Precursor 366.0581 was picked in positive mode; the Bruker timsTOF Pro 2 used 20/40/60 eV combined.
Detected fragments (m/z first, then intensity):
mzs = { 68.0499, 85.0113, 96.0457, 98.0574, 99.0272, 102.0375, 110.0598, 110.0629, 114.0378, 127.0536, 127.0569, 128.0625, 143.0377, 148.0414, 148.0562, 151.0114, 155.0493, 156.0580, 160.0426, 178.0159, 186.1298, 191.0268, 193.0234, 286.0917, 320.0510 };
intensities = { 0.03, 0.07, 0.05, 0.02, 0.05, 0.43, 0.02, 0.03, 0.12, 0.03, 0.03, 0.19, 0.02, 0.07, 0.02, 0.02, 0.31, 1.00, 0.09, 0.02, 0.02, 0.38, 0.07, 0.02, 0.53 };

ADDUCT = [M+H]+
FORMULA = C17H16ClNO4S
SMILES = O=C(COc1ccc(Cl)c2ccccc12)NC1(C(=O)O)CCSC1
NAME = 3-{2-[(4-chloronaphthalen-1-yl)oxy]acetamido}thiolane-3-carboxylic acid
